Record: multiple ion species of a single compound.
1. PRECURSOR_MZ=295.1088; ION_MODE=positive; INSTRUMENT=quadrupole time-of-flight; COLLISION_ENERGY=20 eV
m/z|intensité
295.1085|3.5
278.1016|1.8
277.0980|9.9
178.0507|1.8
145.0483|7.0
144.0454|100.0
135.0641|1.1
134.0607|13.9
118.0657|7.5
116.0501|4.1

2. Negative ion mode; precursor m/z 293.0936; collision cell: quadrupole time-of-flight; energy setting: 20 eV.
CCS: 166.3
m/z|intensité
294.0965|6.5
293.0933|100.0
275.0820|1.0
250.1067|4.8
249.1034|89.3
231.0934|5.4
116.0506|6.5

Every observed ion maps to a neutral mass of 294.1015 from 295.1088 as [M+H]+, 294.1009 from 293.0936 as [M-H]-.
1. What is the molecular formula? C17H14N2O3
2. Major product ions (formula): from the [M-H]- precursor, 249.1034 C16H13N2O-, 231.0934 C16H11N2-, 116.0506 C8H6N-
3. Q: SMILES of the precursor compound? Cc1ccc(C(=O)O)cc1NC(=O)c1cccc2cc[nH]c12
